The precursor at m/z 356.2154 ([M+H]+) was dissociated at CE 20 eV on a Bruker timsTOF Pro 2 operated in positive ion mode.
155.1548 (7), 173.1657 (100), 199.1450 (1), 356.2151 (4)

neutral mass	355.2071
candidate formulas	C19H31FNO2P (+1.3 ppm), C18H27F2N3O2 (+2.8 ppm), C17H29N3O5 (-7.3 ppm), C13H30FN5O3S (+7.8 ppm), C24H25N3 (+9.2 ppm); 33 CHNOPSFCl formulas within 10 ppm
formula	C18H27F2N3O2
precursor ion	C18H28F2N3O2+
groups	alcohol; tertiary amine; urea; benzene ring; piperazine; aryl fluoride
smiles	CC1CN(CC(C)(C)O)CCN1C(=O)NCCc1cc(F)ccc1F
